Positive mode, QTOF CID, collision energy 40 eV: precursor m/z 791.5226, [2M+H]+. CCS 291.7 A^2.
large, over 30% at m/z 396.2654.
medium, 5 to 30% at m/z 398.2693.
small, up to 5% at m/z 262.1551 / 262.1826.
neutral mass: 395.2573
formula: C24H33N3O2
fragments: 396.2654 C24H34N3O2+
smiles: CCN1C(=O)CCC(C(=O)N(C)C2C3CC4CC(C3)CC2C4)C1c1ccncc1
